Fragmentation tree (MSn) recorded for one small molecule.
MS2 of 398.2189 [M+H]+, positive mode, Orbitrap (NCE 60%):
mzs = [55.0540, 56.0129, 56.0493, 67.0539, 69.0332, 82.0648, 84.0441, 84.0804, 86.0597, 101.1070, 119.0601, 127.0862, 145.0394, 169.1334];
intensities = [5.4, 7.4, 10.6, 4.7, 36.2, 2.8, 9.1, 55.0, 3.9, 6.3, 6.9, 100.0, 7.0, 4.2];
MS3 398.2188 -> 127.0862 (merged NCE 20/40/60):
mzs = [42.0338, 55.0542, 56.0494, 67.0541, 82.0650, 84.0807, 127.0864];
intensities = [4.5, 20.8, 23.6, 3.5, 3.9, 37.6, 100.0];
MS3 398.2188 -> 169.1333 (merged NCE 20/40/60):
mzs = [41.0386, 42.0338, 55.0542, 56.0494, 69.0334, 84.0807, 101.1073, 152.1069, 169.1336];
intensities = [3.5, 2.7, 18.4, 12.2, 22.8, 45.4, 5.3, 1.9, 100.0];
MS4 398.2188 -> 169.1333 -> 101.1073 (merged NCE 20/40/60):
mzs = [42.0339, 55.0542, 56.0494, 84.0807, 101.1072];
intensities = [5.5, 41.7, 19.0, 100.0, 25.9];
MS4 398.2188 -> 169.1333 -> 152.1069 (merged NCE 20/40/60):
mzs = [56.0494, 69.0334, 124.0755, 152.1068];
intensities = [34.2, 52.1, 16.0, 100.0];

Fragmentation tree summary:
C21H28N5O3+ -(C15H17N3O2)-> C6H11N2O+
C21H28N5O3+ -(C12H11N3O2)-> C9H17N2O+ -(C4H4O)-> C5H13N2+
C21H28N5O3+ -(C12H11N3O2)-> C9H17N2O+ -(H3N)-> C9H14NO+
1. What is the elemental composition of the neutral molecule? C21H27N5O3
2. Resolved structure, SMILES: CC(CNC(=O)N1CCC(NC(=O)C2CC2)CC1)c1nc(-c2ccccc2)no1
3. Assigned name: 4-cyclopropaneamido-N-[2-(3-phenyl-1,2,4-oxadiazol-5-yl)propyl]piperidine-1-carboxamide
